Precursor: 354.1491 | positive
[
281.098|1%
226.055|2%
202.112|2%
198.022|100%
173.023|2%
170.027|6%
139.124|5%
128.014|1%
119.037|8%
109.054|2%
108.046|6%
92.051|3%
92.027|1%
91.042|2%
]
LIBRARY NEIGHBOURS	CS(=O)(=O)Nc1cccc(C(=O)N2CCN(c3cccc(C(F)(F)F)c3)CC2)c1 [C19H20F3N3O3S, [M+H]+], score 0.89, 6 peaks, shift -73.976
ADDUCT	[M+H]+
CANDIDATE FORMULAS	C8H23Cl2F2N9 (-0.9 ppm), C14H17F2N7O2 (+1.8 ppm), C16H23N3O4S (+2.5 ppm), C11H21ClF5N5 (+3.6 ppm), C18H24ClNO4 (+6.9 ppm); 65 CHNOPSFCl formulas within 10 ppm
FORMULA	C16H23N3O4S
SMILES	S(C)(=O)(=O)Nc1cccc(C(=O)N2CCCC(C(=O)NCC)C2)c1
INSTRUMENT	Bruker timsTOF Pro 2
COLLISION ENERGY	40 eV
CCS	185.8
